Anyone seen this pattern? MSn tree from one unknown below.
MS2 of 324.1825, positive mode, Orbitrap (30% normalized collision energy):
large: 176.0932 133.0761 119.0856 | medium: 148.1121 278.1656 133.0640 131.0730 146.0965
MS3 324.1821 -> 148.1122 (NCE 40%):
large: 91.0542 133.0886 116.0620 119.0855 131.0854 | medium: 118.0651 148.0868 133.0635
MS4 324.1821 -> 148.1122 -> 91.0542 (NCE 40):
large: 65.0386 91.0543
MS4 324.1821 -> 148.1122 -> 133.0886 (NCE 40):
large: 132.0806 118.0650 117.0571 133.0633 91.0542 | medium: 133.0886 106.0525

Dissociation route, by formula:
C18H22N5O+ -(C8H8N4O)-> C10H14N+ -(C3H7N)-> C7H7+
C18H22N5O+ -(C8H8N4O)-> C10H14N+ -(CH3)-> C9H11N+
1. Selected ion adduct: [M+H]+
2. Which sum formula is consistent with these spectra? C18H21N5O
3. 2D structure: Cc1ccc(-n2nnnc2NCC(O)c2cc(C)cc(C)c2)cc1
